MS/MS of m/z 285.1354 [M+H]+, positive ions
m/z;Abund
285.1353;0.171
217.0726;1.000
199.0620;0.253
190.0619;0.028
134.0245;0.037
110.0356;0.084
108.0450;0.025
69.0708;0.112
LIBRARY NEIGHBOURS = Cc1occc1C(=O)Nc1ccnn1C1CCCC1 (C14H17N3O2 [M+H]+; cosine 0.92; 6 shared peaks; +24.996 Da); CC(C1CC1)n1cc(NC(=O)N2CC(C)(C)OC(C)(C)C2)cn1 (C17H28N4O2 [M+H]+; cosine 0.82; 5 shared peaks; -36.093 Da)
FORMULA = C15H16N4O2
SMILES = Cc1oc(C#N)cc1C(=O)Nc1ccnn1C(C)C1CC1
INSTRUMENT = Bruker timsTOF Pro 2
COLLISION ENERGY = 20 eV
CCS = 174.2
